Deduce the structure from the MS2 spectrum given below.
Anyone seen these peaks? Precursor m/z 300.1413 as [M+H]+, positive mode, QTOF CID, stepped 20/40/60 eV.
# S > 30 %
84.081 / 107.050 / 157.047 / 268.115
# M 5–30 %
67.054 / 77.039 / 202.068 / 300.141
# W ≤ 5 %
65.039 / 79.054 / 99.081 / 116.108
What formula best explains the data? C15H19F2NO3. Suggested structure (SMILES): COCC1CCC1NC(=O)Cc1ccc(OC(F)F)cc1.
